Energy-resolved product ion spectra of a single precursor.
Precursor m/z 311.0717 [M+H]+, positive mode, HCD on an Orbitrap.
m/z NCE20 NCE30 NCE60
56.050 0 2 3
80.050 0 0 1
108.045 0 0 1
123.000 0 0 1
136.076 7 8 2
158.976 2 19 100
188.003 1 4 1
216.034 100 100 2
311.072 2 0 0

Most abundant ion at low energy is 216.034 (C10H12Cl2N+); at high energy it is 158.976 (C7H5Cl2+).
FRAGMENTS	216.034 C10H12Cl2N+; 158.976 C7H5Cl2+
FORMULA	C15H16Cl2N2O
SMILES	Clc1cccc(CNCCCOc2ccccn2)c1Cl
